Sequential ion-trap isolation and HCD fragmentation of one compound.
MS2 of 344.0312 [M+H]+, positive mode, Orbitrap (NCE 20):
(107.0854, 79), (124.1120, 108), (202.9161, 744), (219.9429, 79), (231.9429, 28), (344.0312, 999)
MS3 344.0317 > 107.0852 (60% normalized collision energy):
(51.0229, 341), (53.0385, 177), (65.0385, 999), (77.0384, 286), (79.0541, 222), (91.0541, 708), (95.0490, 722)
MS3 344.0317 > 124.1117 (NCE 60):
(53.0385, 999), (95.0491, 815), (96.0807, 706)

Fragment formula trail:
C14H19BrNO2S+ -(C6H8BrNO2S)-> C8H11+
C14H19BrNO2S+ -(C6H5BrO2S)-> C8H14N+
formula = C14H18BrNO2S
smiles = Cc1cc(C(=O)N2CCC3(CO)CCCC23)c(Br)s1
